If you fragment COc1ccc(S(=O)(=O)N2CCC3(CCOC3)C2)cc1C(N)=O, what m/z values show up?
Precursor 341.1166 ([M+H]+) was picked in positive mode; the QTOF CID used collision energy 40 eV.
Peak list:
strong (>30%): 135.0450 [C8H7O2+] 150.0557 [C8H8NO2+] 151.0398 199.0063 [C8H7O4S+]
medium (5-30%): 77.0387 [C6H5+] 95.0498 [C6H7O+] 122.0610 [C7H8NO+] 126.0922 [C7H12NO+] 134.0365 [C8H6O2+] 166.0506 214.0169 [C8H8NO4S+] 324.0909 [C15H18NO5S+]
CCS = 172.0
